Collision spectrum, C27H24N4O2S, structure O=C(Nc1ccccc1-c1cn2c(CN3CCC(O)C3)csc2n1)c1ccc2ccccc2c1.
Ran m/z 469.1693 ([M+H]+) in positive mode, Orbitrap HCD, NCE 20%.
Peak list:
Big peaks (30-100%) | 469.169,155.049
Mid-size peaks (5-30%) | 364.090,451.158
Small peaks (0-5%) | 228.059
